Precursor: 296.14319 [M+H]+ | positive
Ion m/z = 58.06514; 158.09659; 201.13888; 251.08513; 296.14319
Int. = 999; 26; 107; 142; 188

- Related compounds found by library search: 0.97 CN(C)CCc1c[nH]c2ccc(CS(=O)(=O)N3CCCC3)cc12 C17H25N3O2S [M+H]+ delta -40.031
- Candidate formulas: C14H21N3O2S (+1.6 ppm), C9H16F3N7O (-3.1 ppm), C12H26NO3PS (-4.0 ppm), C9H22ClN7S (+4.5 ppm); 13 CHNOPSFCl formulas within 5 ppm
- Which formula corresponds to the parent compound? C14H21N3O2S
- Main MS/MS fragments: 251.08513 C12H15N2O2S+; 201.13888 C13H17N2+; 58.06514 C3H8N+
- Structure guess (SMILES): CNS(=O)(=O)Cc1ccc2[nH]cc(CCN(C)C)c2c1
- Can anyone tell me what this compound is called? sumatriptan
- Instrument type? Orbitrap ID-X
- CE: NCE 20
